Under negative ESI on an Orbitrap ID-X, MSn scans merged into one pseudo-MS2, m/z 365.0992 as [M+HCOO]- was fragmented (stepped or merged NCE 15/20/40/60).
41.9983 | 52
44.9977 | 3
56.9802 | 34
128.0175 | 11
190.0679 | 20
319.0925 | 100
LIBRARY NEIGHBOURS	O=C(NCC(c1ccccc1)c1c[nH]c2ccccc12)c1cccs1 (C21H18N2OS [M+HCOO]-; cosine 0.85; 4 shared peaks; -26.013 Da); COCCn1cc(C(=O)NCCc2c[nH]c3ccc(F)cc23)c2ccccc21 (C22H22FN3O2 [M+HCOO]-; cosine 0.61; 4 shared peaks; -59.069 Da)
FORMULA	C13H18F2N2O3S
PRECURSOR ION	C14H19F2N2O5S-
FRAGMENTS	319.0925 C13H17F2N2O3S-, 128.0175 C5H6NOS-, 41.9983 CNO-
SMILES	c1(C(=O)NCC2(O)CCC(F)(F)CC2)cnc(COC)s1
